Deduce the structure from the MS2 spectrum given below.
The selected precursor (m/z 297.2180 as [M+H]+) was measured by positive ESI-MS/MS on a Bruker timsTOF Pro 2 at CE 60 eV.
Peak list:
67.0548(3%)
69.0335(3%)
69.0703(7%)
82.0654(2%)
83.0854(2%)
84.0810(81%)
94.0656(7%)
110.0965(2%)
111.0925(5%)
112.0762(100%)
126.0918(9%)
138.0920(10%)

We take [M+H]+, so the intact neutral weighs 297.2180 - 1.0073 = 296.2107 Da.
Candidates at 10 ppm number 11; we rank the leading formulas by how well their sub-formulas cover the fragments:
C16H28N2O3 +2.5 ppm, 100%
C14H25FN6 -5.9 ppm, 47%
C9H28N8OS +0.2 ppm, 39%
C14H30F2N2S +3.2 ppm, 39%
C10H29N6O2P +6.0 ppm, 39%
Note: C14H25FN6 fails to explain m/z 138.0920, but C16H28N2O3 accounts for it as C8H12NO+.
The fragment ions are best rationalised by C16H28N2O3 (delta +2.5 ppm, RDBE 4).
So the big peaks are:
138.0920 C8H12NO+, loss of C8H17NO2
126.0918 C7H12NO+, loss of C9H17NO2
112.0762 C6H10NO+, loss of C10H19NO2
84.0810 C5H10N+, loss of C11H19NO3; tetrahydropyridinium (piperidine type)
69.0703 C5H9+, loss of C11H20N2O3
Fragment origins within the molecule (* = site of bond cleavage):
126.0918 *C1CCCN(C(C)=O)C1
84.0810 *C1CCCN(*)C1
69.0703 *CCCCC*
The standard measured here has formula C16H28N2O3 and structure CC(=O)N1CCCC(C(=O)NCCOC2CCCCC2)C1.
Isomeric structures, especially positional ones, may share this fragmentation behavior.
